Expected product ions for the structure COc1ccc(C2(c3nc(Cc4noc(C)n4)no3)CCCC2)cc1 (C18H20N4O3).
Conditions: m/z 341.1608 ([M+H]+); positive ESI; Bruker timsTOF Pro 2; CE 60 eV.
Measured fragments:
77.0385 (5), 78.0460 (3), 91.0547 (9), 119.0494 (2), 121.0653 (100), 134.0730 (6)
